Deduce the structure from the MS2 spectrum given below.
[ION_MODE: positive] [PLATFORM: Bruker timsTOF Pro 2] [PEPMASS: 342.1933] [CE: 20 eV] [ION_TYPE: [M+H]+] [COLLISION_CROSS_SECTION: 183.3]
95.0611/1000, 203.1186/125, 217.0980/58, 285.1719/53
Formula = C18H23N5O2
Name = 1-methyl-1-[(1-methyl-1H-pyrazol-4-yl)methyl]-3-(5-methyl-2-oxo-1-phenylpyrrolidin-3-yl)urea
Smiles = CC1CC(NC(=O)N(C)Cc2cnn(C)c2)C(=O)N1c1ccccc1
